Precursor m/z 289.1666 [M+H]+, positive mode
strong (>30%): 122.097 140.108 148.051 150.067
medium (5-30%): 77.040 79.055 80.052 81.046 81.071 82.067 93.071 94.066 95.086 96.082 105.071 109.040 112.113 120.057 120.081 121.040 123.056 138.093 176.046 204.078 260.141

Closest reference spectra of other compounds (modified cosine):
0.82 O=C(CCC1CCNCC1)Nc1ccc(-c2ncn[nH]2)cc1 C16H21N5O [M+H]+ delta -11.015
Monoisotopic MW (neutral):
288.1586
Suggest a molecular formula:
C15H20N4O2
Annotate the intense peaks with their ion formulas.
176.046 C8H6N3O2+, 150.067 C7H8N3O+, 148.051 C7H6N3O+, 140.108 C8H14NO+, 122.097 C8H12N+, 121.040 C6H5N2O+, 96.082 C6H10N+, 95.086 C7H11+
Which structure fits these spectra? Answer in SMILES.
Cc1noc2ncc(NC(=O)CCC3CCNCC3)cc12
What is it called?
N-{3-methyl-[1,2]oxazolo[5,4-b]pyridin-5-yl}-3-(piperidin-4-yl)propanamide
MS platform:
Bruker timsTOF Pro 2
Which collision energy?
40 eV
Collision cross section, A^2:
177.2
